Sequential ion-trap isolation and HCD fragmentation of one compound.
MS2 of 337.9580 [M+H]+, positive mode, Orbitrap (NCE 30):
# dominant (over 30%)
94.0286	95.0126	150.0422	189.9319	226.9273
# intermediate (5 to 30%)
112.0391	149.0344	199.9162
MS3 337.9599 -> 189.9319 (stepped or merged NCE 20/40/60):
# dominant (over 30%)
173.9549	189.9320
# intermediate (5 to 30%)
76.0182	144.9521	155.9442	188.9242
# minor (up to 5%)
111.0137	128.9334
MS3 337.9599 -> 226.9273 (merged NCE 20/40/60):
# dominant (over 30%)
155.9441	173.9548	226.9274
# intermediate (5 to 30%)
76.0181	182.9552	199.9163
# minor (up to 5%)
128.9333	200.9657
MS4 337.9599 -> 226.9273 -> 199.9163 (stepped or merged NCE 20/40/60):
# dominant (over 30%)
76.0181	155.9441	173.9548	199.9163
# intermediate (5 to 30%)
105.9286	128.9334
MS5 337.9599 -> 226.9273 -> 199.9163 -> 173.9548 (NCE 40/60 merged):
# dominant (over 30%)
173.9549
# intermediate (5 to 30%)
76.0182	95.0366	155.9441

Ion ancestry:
C12H9BrN3O2S+ -(C7H4N2O2)-> C5H5BrNS+
Elemental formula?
C12H8BrN3O2S
Output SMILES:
Brc1ccc(SCc2noc(-c3ccco3)n2)nc1
What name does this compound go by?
5-bromo-2-({[5-(furan-2-yl)-1,2,4-oxadiazol-3-yl]methyl}sulfanyl)pyridine
